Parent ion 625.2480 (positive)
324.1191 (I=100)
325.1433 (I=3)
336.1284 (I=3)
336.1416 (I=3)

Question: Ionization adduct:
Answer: [2M+Na]+
Question: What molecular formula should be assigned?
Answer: C15H18F3NO2
Question: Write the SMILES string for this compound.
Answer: CC(=O)NCC1(c2cccc(C(F)(F)F)c2)CCOCC1
Question: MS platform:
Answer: Bruker timsTOF Pro 2
Question: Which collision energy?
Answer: stepped 20/40/60 eV
Question: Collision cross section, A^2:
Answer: 237.8
